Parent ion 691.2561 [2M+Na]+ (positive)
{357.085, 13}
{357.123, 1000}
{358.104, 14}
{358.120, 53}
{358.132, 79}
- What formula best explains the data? C17H19FN2O4
- Which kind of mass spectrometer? Bruker timsTOF Pro 2
- Energy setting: 20 eV
- CCS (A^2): 272.4
